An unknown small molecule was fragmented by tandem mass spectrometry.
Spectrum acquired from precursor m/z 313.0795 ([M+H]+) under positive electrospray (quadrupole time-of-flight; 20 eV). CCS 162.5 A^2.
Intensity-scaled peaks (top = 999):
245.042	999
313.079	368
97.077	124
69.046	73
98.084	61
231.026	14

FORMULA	C12H16N4O2S2
SMILES	CN1CCN(S(=O)(=O)c2cccs2)CC1c1ncc[nH]1
